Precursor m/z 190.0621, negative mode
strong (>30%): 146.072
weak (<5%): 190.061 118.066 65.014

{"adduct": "[M-H]-", "formula": "C9H9N3O2", "smiles": "Cc1nc2ccnn2c(C)c1C(=O)O", "name": "5,7-dimethylpyrazolo[1,5-a]pyrimidine-6-carboxylic acid", "instrument": "Orbitrap ID-X", "collision_energy": "NCE 20"}
